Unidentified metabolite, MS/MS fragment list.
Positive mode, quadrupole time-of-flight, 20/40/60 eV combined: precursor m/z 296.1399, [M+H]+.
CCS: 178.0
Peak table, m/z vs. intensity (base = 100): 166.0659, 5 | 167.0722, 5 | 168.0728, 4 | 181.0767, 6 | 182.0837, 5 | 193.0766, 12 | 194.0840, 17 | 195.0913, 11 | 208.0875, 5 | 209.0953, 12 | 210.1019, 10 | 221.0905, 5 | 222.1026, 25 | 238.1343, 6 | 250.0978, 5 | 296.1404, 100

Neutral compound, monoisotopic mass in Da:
295.1321
Key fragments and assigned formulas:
222.1026 C14H12N3+, 194.0840 C13H10N2+, 193.0766 C13H9N2+
What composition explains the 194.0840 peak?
C13H10N2+
NEUTRAL_LOSSES:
C3H6O2 (C3H6O2 (methyl acetate or propionic acid)) to 222.1026
Top-ranked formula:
C17H17N3O2
Calculate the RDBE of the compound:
11
Identify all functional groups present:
amide, benzene ring, pyrazole
Substance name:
2-ethoxy-N-[4-(1H-indazol-1-yl)phenyl]acetamide
Which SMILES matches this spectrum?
CCOCC(=O)Nc1ccc(-n2ncc3ccccc32)cc1
